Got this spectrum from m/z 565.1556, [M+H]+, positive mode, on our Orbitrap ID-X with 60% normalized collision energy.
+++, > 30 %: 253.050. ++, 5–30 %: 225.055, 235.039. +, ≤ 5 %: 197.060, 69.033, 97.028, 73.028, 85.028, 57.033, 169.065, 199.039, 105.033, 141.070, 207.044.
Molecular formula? C26H28O14
Class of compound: Anthraquinones
Structure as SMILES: O=C1c2ccccc2C(=O)c2c1cc(OC1OC(COC3OCC(O)C(O)C3O)C(O)C(O)C1O)c(CO)c2O
Compound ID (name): Lucidin-3-O-primveroside
Isolated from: Rubia tinctorum, Rubia yunnanensis, among others
